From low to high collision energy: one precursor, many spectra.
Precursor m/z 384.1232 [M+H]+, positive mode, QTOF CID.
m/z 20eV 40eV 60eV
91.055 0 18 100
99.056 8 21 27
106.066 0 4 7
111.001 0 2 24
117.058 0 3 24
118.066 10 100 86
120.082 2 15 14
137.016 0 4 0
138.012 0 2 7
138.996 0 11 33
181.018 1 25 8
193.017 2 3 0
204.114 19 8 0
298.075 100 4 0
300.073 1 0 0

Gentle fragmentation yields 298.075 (C16H13ClN3O+) as the main ion, while stronger fragmentation makes 91.055 (C7H7+) the main ion.
Major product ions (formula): 298.075 C16H13ClN3O+; 204.114 C11H14N3O+; 181.018 C8H6ClN2O+; 120.082 C8H10N+; 118.066 C8H8N+; 117.058 C8H7N+; 111.001 C6H4Cl+; 99.056 C4H7N2O+
Which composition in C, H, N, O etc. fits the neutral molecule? C19H18ClN5O2
Deduced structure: O=C1NCCN1Cc1ccccc1NCc1nnc(-c2ccc(Cl)cc2)o1
